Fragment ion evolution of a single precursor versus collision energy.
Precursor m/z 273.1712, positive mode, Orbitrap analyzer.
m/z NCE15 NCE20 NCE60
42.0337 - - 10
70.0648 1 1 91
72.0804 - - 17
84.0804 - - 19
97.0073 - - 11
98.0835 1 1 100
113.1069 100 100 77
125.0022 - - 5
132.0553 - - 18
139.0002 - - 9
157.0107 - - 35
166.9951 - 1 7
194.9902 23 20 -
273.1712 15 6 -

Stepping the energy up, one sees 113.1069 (C6H13N2+) lose its lead to 98.0835 (C5H10N2+).
Selected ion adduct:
[M+H]+
Peak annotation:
132.0553 C7H6N3+; 113.1069 C6H13N2+; 98.0835 C5H10N2+; 84.0804 C5H10N+; 72.0804 C4H10N+; 70.0648 C4H8N+
Formula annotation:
C15H20N4O
Structure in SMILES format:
CC1CN(Cc2nc(Cc3ccccc3)no2)CCN1
